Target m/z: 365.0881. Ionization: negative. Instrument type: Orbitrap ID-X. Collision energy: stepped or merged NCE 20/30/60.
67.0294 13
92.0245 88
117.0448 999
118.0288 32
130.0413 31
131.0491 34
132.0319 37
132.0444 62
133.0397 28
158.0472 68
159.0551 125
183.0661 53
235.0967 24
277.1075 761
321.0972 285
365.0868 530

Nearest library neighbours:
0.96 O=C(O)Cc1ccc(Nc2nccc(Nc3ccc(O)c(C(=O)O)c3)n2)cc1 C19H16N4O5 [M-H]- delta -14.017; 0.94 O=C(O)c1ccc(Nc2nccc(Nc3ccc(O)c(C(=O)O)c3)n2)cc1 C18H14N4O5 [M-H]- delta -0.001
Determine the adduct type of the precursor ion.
[M-H]-
Possible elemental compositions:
C13H20ClF5N2S (-0.6 ppm), C13H14F4N4O4 (+0.7 ppm), C18H14N4O5 (-2.8 ppm), C11H19F4N2O5P (-3.8 ppm), C18H19FO5S (+4.5 ppm); 69 CHNOPSFCl formulas within 5 ppm
What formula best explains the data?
C18H14N4O5
Deduce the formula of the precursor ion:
C18H13N4O5-
Major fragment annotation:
321.0972 C17H13N4O3-, 277.1075 C16H13N4O-, 92.0245 C4H2N3-
Write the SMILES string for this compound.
n1ccc(Nc2ccc(O)c(C(=O)O)c2)nc1Nc1cccc(C(=O)O)c1
Title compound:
5-))2-(3-Carboxyanilino)pyrimidin-4-yl(amino(-2-hydroxybenzoic acid
